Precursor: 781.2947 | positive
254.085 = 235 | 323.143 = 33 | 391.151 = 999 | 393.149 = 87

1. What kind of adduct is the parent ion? [2M+H]+
2. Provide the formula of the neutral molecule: C17H24F2N2O4S
3. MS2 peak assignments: 254.085 C12H16NO3S+
4. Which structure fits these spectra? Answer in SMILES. CCN(CC)S(=O)(=O)c1ccc(C)c(C(=O)N2CCC(OC(F)F)C2)c1
5. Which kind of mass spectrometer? Bruker timsTOF Pro 2
6. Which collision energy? 40 eV
7. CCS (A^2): 259.0
